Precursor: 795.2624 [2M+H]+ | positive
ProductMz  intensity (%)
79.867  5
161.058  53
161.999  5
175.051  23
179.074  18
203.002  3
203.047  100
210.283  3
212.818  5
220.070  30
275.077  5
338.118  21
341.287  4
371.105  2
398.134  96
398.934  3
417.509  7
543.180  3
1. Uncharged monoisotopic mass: 397.1274
2. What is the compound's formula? C20H19N3O6
3. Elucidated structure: COc1cccc(C(CC(=O)O)NC(=O)Cn2c(=O)[nH]c3ccccc3c2=O)c1
4. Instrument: Bruker timsTOF Pro 2
5. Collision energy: 40 eV
6. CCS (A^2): 280.5
